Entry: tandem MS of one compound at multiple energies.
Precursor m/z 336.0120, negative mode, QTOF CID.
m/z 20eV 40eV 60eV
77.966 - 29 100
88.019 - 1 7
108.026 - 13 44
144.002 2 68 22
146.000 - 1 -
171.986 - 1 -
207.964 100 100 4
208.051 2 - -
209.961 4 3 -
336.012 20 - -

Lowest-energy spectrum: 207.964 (C6H4ClFNO2S-) on top. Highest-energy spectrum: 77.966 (NO2S-) on top.
Q: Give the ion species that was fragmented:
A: [M-H]-
Q: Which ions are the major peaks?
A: 207.964 C6H4ClFNO2S-; 77.966 NO2S-
Q: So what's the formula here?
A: C12H13ClFNO5S
Q: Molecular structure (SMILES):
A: O=C(O)CC1(NS(=O)(=O)c2cc(F)ccc2Cl)CCOC1
